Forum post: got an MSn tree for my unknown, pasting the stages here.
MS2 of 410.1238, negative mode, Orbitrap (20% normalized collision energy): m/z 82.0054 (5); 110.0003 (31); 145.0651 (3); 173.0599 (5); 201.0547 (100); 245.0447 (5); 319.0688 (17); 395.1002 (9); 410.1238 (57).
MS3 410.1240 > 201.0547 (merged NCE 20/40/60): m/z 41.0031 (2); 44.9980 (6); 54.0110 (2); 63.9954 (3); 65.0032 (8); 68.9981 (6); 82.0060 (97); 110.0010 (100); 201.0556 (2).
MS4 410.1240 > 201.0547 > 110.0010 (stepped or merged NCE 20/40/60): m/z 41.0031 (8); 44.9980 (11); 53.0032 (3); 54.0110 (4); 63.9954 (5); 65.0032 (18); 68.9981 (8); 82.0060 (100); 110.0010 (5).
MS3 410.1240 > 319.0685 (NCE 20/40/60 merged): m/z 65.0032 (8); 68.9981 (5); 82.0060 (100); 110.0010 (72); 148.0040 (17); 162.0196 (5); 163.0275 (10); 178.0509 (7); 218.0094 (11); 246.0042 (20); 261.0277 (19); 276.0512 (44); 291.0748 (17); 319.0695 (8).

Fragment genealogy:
C22H20NO7- -(C10H11NO4)-> C12H9O3- -(C7H7)-> C5H2O3-
C22H20NO7- -(C7H7)-> C15H13NO7-
How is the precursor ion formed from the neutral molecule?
[M-H]-
What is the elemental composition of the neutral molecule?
C22H21NO7
Annotation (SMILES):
c1c(NC(=O)c2cc(=O)c(OCc3ccccc3)co2)cc(OC)c(OC)c1OC
